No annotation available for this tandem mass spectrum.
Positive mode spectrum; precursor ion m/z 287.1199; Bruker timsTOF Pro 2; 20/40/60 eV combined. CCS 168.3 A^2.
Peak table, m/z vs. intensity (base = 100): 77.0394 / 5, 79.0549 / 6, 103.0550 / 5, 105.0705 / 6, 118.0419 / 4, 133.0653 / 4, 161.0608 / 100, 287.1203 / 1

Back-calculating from [M+H]+, 287.1199 - 1.0073 yields a neutral mass of 286.1126 Da.
Of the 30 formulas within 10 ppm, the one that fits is C16H15FN2O2 (+3.0 ppm, RDBE 10).
Fragment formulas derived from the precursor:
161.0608 C10H9O2+, loss of C6H7FN2
133.0653 C9H9O+, loss of C7H7FN2O
118.0419 C8H6O+, loss of C8H10FN2O
The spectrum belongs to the C16H15FN2O2 compound CC1COc2ccc(C(=O)NCc3ncccc3F)cc21.
